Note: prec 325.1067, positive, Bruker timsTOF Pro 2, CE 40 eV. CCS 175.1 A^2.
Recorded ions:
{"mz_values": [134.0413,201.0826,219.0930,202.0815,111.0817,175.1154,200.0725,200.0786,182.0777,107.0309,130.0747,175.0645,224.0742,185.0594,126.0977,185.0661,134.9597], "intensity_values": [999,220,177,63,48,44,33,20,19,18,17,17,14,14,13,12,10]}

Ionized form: [M+Na]+. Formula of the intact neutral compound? C15H15FN4O2. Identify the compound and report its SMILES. c1(CN2CC(O)CC2c2nc(C)no2)ccc(F)cc1C#N.
